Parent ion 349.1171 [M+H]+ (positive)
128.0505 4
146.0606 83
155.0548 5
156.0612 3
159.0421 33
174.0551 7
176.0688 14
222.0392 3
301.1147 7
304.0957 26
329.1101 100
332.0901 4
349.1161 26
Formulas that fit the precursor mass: C12H21Cl2F3N4 (+0.8 ppm), C17H20ClF3O2 (-1.6 ppm), C9H17F4N6O2P (+3.3 ppm), C12H23ClF2N2O3S (+3.5 ppm), C18H15F3N2O2 (+3.6 ppm); 95 CHNOPSFCl formulas within 10 ppm
Formula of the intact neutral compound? C18H15F3N2O2
Report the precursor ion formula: C18H16F3N2O2+
Interpreted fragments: 329.1101 C18H15F2N2O2+, 304.0957 C17H13F3NO+, 176.0688 C8H9F3N+, 174.0551 C10H8NO2+, 159.0421 C8H6F3+
Which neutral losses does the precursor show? FH (hydrogen fluoride) to 329.1101, CH3NO (formamide (or NH3 + CO)) to 304.0957
Rings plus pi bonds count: 11
Which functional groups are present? amide; lactam; benzene ring; trifluoromethyl
Putative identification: 2-oxo-N-{[4-(trifluoromethyl)phenyl]methyl}-1,2,3,4-tetrahydroquinoline-4-carboxamide
Report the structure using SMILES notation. O=C1CC(C(=O)NCc2ccc(C(F)(F)F)cc2)c2ccccc2N1
Which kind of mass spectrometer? Bruker timsTOF Pro 2
Which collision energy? 20 eV
